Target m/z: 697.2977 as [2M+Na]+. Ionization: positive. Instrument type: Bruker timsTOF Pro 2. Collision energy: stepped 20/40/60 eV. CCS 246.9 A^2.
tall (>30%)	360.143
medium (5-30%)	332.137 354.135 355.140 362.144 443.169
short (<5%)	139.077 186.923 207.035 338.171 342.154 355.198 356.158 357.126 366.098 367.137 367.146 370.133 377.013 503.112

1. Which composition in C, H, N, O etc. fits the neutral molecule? C18H19N5O2
2. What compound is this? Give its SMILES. c1nnnn1-c1ccccc1C(=O)NC(C)c1cc(C)ccc1OC
3. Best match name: N-[1-(2-methoxy-5-methylphenyl)ethyl]-2-(1H-1,2,3,4-tetrazol-1-yl)benzamide
